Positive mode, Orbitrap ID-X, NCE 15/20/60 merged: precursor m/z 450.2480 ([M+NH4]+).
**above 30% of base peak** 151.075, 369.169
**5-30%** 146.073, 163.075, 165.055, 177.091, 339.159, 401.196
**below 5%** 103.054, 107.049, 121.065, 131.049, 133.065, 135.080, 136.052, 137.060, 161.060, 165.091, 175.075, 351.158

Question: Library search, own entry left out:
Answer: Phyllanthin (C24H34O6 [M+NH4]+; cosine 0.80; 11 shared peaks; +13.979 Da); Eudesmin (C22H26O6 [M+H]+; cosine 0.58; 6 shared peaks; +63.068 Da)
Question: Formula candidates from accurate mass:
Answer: C24H32O7 (-1.5 ppm), C15H34FN4O7P (-1.7 ppm), C17H32N6O5S (-3.0 ppm), C20H28N6O5 (+4.8 ppm); 68 CHNOPSFCl formulas within 5 ppm
Question: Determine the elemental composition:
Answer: C24H32O7
Question: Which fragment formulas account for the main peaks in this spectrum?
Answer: 369.169 C22H25O5+, 177.091 C11H13O2+, 165.055 C9H9O3+, 163.075 C10H11O2+, 151.075 C9H11O2+
Question: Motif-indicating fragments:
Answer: 107.049 = hydroxybenzyl
Question: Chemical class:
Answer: Dibenzylbutane lignans
Question: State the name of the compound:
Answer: Niranthin
Question: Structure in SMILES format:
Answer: COCC(Cc1ccc(OC)c(OC)c1)C(COC)Cc1cc(OC)c2c(c1)OCO2
Question: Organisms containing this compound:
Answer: Phyllanthus niruri, Phyllanthus urinaria, Phyllanthus virgatus, Phyllanthus amarus
